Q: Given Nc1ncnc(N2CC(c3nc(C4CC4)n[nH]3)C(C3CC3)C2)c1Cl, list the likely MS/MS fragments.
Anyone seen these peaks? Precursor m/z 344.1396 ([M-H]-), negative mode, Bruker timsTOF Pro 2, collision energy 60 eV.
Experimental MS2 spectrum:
       mz Intensity     label
-----------------------------
 107.0364        71   C4H3N4-
 121.0650      1000
 147.0808        91
 148.0858        85  C8H10N3-
 157.0522       140
 172.0881        72
 188.1166        85 C11H14N3-
Ion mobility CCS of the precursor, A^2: 189.1
